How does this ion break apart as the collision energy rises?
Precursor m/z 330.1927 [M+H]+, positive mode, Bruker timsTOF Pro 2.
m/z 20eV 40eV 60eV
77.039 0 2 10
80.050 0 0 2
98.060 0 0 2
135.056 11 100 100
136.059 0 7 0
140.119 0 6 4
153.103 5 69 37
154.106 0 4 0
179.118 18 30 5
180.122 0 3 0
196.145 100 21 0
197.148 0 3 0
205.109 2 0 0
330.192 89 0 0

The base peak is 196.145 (C10H18N3O+) when the collision energy is low and 135.056 (C7H7N2O+) when it is high.
Suggest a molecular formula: C17H23N5O2. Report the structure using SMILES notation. C1CCc2[nH]nc(C(=O)N3CCCC(c4nnc(CC)o4)C3C)c21.
